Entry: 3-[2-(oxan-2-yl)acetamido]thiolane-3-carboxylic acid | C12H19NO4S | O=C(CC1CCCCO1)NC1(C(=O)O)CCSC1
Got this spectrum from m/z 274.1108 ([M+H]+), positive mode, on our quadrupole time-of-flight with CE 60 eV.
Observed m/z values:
strong (>30%): 85.0117 85.0656 102.0379
medium (5-30%): 87.0274 131.0163
weak (<5%): 67.0553 77.0394 79.0548 81.0708
CCS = 159.4
